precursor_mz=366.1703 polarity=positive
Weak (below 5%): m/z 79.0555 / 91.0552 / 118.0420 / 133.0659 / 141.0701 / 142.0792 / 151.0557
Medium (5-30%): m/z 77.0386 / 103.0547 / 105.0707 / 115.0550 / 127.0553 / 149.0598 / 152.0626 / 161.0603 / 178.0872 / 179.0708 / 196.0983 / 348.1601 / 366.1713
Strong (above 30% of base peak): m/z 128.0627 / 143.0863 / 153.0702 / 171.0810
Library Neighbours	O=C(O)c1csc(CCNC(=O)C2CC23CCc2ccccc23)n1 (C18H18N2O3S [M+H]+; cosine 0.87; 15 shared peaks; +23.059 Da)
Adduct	[M+H]+
Formula	C22H23NO4
Rdbe	12
Smiles	COc1cc(C(=O)O)ccc1CCNC(=O)C1CC12CCc1ccccc12
Instrument	Bruker timsTOF Pro 2
Collision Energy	20/40/60 eV combined
Ccs	185.9
